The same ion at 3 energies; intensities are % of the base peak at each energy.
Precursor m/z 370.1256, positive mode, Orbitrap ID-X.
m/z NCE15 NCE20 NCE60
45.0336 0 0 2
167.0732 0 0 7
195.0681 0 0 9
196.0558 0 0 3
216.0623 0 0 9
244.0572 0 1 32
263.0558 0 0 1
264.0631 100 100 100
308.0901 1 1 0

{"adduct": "[M+H]+", "fragments": "264.0631 C14H9F3NO+, 244.0572 C14H8F2NO+", "formula": "C18H18F3NO4", "name": "Etofenamate", "smiles": "O=C(OCCOCCO)c1ccccc1Nc1cccc(C(F)(F)F)c1"}
